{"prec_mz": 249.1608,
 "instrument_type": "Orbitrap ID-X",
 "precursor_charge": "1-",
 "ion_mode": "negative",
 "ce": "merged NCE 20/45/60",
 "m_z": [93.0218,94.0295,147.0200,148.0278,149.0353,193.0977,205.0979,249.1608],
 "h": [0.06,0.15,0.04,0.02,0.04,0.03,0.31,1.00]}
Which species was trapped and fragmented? [M-H]-
Exact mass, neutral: 250.1681
Precursor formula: C14H21N2O2-
Assign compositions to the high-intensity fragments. 205.0979 C11H13N2O2-, 94.0295 C5H4NO-, 93.0218 C5H3NO-
Which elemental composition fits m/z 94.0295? C5H4NO-
Lost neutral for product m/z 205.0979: C3H8
Give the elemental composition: C14H22N2O2
Unsaturation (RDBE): 5
Detected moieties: amide; phenol; pyridine
Proposed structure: c1c(O)cncc1C(=O)N(CC(C)C)CC(C)C
